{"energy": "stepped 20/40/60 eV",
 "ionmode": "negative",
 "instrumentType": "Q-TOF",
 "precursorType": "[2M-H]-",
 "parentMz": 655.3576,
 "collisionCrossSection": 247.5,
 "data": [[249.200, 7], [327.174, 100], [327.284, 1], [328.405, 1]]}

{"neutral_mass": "328.1821", "formula": "C16H28N2O3S", "precursor_ion": "C32H55N4O6S2-", "fragments": "327.174 C16H27N2O3S-"}
